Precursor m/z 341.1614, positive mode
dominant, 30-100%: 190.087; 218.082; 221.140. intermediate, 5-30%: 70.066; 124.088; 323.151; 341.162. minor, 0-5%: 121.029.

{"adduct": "[M+H]+", "neutral_mass": "340.1535", "candidate_formulas": "C17H28Cl2F2 (+1.5 ppm), C18H20N4O3 (+1.7 ppm), C15H27ClF2N2S (-3.0 ppm), C14H26ClFN2O4 (-7.0 ppm), C15H30ClO4P (-8.5 ppm); 49 CHNOPSFCl formulas within 10 ppm", "formula": "C18H20N4O3", "precursor_ion": "C18H21N4O3+", "fragments": "323.151 C18H19N4O2+; 221.140 C11H17N4O+; 218.082 C12H12NO3+; 190.087 C11H12NO2+; 124.088 C6H10N3+; 121.029 C7H5O2+; 70.066 C4H8N+", "neutral_losses": "H2O (water) to 323.151", "smiles": "Cc1nccc(CNC(=O)C2CCCN2C(=O)c2ccccc2O)n1", "instrument": "Bruker timsTOF Pro 2", "collision_energy": "20 eV", "ccs": "176.4"}
